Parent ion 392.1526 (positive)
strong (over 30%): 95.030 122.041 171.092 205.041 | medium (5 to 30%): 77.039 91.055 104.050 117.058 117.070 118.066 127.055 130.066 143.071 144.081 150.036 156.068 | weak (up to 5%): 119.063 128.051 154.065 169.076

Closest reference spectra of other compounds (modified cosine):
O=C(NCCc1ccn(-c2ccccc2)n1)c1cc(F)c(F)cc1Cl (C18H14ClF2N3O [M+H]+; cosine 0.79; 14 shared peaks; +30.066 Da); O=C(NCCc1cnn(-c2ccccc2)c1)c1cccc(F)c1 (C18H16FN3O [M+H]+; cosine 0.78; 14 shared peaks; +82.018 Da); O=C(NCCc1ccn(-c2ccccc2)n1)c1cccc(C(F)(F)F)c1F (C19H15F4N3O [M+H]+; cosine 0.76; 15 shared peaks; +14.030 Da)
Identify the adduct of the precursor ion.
[M+H]+
Formulas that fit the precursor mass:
C23H22ClN3O (+0.5 ppm), C21H18FN5O2 (+2.2 ppm), C14H31Cl2N3O3S (-2.5 ppm); 111 CHNOPSFCl formulas within 10 ppm
Write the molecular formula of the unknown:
C21H18FN5O2
Write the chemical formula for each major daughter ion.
205.041 C10H6FN2O2+; 171.092 C11H11N2+; 154.065 C11H8N+; 95.030 C6H4F+; 77.039 C6H5+
Anyone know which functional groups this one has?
amide; benzene ring; pyrazole; aryl fluoride
Structure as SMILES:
O=C(NCCc1ccn(-c2ccccc2)n1)c1nn(-c2ccc(F)cc2)cc1O
MS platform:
Bruker timsTOF Pro 2
CE:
60 eV
CCS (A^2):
196.5
